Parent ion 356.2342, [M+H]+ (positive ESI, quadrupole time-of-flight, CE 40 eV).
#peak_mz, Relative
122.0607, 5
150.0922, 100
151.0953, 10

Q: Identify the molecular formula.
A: C21H29N3O2
Q: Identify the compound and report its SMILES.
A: CCN1CC(CN(C)C(=O)c2cc(C)n(CC)c2C)Oc2ccccc21
